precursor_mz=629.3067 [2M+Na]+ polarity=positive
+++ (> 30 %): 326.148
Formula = C16H21N3O3
Fragments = 326.148 C16H21N3NaO3+
Instrument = Bruker timsTOF Pro 2
Collision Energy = 20/40/60 eV combined
Ccs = 260.6
